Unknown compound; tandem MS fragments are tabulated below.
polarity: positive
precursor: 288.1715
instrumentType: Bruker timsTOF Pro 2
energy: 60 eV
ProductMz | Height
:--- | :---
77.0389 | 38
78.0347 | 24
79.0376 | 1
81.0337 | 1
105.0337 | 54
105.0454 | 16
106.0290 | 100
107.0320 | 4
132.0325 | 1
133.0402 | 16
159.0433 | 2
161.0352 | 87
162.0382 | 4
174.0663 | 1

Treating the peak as [M+H]+ leaves a neutral of 288.1715 - 1.0073 = 287.1642 Da.
Considering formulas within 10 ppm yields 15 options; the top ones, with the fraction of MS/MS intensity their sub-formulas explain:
C16H21N3O2 +2.9 ppm, 98%
C11H22ClN7 +5.9 ppm, 92%
C9H18FN9O +8.3 ppm, 68%
Assigned: C16H21N3O2; ppm error +2.9; rings + double bonds 8.
Subformula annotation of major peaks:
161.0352 C8H5N2O2+, loss of C8H17N
133.0402 C7H5N2O+, loss of C9H17NO
105.0454 C6H5N2+, loss of C10H17NO2
78.0347 C5H4N+, loss of C11H18N2O2
Which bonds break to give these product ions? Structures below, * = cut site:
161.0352 *C(=O)c1cc(-c2ccco2)[nH]n1
133.0402 *c1cc(-c2ccco2)[nH]n1
These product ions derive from CN(CC1CCCCC1)C(=O)c1cc(-c2ccco2)[nH]n1, molecular formula C16H21N3O2.
